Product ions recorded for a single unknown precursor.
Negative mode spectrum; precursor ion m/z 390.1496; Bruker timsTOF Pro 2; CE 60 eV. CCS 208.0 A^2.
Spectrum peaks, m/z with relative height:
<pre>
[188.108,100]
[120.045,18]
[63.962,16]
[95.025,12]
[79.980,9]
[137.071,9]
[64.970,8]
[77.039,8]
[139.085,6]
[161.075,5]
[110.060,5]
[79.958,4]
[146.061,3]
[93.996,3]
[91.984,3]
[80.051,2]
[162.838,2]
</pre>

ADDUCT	[M-H]-
NEUTRAL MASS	391.1566
FRAGMENTS	188.108 C12H14NO-; 120.045 C7H6NO-; 95.025 C4H3N2O-; 79.980 H2NO2S-; 63.962 O2S-
FORMULA	C19H25N3O4S
SMILES	CC(C)c1cc(CNS(=O)(=O)C2CCCN(C(=O)c3ccccc3)C2)on1
